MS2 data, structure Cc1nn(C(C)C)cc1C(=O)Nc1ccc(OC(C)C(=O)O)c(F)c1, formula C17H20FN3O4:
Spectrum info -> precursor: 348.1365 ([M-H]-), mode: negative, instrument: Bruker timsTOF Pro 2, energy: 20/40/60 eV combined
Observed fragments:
intense (over 30%) at m/z 276.1164 [C14H15FN3O2-].
moderate (5 to 30%) at m/z 300.1369, 277.0983, 213.0547, 125.0281 [C6H4FNO-].
faint (up to 5%) at m/z 328.1317 [C17H18N3O4-], 234.0688 [C11H9FN3O2-], 152.0149 [C7H3FNO2-].
